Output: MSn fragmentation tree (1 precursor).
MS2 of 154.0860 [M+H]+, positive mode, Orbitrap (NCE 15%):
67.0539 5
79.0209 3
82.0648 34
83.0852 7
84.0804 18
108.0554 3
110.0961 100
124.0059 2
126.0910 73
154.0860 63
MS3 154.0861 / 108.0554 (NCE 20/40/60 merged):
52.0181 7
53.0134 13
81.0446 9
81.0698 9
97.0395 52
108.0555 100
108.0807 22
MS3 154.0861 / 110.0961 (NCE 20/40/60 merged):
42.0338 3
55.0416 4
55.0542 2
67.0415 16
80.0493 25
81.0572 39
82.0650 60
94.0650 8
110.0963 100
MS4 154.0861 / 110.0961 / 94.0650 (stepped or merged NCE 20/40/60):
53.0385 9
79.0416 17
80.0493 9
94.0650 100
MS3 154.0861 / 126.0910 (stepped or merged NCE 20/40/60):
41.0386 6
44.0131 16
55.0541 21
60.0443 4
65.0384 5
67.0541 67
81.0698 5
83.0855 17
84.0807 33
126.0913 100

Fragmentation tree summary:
C8H12NO2+, minus CO2 gives C7H12N+, minus CH4 gives C6H8N+
C8H12NO2+, minus CO gives C7H12NO+
1. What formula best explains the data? C8H11NO2
2. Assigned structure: CCc1c(C(=O)O)ccn1C
